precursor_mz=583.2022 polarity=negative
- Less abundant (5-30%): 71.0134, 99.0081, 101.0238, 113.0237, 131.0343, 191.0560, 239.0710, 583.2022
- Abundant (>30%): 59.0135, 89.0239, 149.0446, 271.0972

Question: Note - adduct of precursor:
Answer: [M-H]-
Question: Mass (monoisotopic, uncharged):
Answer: 584.2105
Question: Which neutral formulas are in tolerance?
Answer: C27H36O14 (-1.8 ppm), C23H32F4N4O9 (-1.8 ppm), C20H33F5N4O10 (-3.8 ppm); 333 CHNOPSFCl formulas within 5 ppm
Question: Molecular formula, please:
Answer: C27H36O14
Question: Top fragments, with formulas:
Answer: 271.0972 C16H15O4-; 149.0446 C5H9O5-; 131.0343 C5H7O4-; 101.0238 C4H5O3-; 99.0081 C4H3O3-; 89.0239 C3H5O3-; 71.0134 C3H3O2-; 59.0135 C2H3O2-
Question: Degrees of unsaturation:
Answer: 10
Question: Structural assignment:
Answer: c1(=O)cc(C)oc2cc3c(c(OC)c12)CC(C(C)(C)OC1OC(COC2OCC(O)(CO)C2O)C(O)C(O)C1O)O3
Question: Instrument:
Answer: Orbitrap ID-X, MSn scans merged into one pseudo-MS2
Question: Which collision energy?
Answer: merged NCE 20/30/40/60
